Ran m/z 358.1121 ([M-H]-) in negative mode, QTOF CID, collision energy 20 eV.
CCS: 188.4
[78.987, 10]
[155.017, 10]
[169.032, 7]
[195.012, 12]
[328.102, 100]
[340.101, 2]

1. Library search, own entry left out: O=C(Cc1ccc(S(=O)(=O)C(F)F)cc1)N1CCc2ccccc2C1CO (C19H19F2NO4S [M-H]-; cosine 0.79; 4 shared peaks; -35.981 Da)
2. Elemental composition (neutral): C19H21NO4S
3. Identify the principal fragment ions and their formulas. 328.102 C18H18NO3S-; 195.012 C9H7O3S-; 169.032 C8H9O2S-; 155.017 C7H7O2S-; 78.987 CH3O2S-
4. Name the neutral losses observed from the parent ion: CH2O (formaldehyde) to 328.102
5. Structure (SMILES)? CS(=O)(=O)c1ccccc1CC(=O)N1CCc2ccccc2C1CO
